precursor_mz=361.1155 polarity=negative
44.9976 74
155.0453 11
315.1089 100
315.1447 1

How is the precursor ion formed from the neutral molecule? [M+HCOO]-
Formulas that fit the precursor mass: C15H16N4O4 (+0.4 ppm), C9H22Cl2N6O2 (-2.6 ppm), C11H20F3N2O3P (+3.0 ppm), C8H13F5N8 (-3.3 ppm); 27 CHNOPSFCl formulas within 5 ppm
Neutral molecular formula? C15H16N4O4
Which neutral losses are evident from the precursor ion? CH2O2 (formic acid from the adduct) to 315.1089
Resolved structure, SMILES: O=C(CN1C(=O)CCC1=O)NCC(c1ccco1)n1cccn1
MS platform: Orbitrap ID-X
Energy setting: NCE 15
